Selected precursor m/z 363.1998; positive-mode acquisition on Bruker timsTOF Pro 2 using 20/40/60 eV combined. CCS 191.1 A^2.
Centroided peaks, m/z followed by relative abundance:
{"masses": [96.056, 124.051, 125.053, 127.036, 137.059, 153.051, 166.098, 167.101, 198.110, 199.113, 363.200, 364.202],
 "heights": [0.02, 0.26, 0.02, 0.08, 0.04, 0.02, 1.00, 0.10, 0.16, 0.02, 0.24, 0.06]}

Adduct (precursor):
[M+H]+
Possible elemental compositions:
C19H24F2N4O (+1.9 ppm), C21H30O3S (+2.6 ppm), C9H28ClFN10S (+9.3 ppm); 48 CHNOPSFCl formulas within 10 ppm
Top-ranked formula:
C19H24F2N4O
Ion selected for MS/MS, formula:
C19H25F2N4O+
Write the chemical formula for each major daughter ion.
198.110 C11H14F2N+; 166.098 C8H12N3O+; 124.051 C5H6N3O+
Can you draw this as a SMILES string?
CCCc1cc(NC(=O)N2CCCC(c3cc(F)ccc3F)C2)n(C)n1
